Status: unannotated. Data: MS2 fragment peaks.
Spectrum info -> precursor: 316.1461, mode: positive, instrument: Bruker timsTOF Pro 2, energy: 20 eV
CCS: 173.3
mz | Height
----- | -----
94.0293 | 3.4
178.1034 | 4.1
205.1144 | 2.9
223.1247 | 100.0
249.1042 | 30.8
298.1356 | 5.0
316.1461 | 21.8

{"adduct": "[M+H]+", "formula": "C17H18FN3O2", "smiles": "Cc1cc(F)ccc1N1CCCC(NC(=O)c2ccc[nH]2)C1=O"}
